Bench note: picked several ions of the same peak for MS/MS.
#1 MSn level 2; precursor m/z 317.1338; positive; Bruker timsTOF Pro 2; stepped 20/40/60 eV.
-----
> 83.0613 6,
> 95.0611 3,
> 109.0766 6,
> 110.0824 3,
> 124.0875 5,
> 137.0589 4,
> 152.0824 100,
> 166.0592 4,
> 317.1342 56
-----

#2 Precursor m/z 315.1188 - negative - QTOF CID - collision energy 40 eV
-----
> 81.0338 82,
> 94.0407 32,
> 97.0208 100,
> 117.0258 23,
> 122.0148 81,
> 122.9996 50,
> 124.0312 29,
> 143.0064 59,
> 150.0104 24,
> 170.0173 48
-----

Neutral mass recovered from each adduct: 316.1265 from 317.1338 as [M+H]+, 316.1261 from 315.1188 as [M-H]-.
{"formula": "C12H15F3N6O", "fragments": "from the [M-H]- precursor, 170.0173 C6H2F2N3O-; 150.0104 C6HFN3O-; 124.0312 C5H3FN3-; 122.0148 C5HFN3-; 94.0407 C4H4N3-", "smiles": "Cc1nn(C)c(C)c1NC(=O)Nc1cnn(CC(F)(F)F)c1"}
